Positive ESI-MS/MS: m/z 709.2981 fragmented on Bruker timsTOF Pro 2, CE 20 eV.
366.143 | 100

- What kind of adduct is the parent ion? [2M+Na]+
- Which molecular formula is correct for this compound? C18H21N3O4
